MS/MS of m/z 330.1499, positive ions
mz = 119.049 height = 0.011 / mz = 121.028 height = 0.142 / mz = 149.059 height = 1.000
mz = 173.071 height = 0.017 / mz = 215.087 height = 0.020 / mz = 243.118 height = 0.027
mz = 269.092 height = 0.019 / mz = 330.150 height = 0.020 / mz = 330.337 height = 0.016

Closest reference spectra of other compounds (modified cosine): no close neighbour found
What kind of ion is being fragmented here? [M+H]+
Top-ranked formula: C19H20FNO3
Give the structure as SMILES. C(=O)(c1ccc(OCC)cc1)N1CCOC(c2cccc(F)c2)C1
MS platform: Orbitrap ID-X
Energy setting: NCE 30
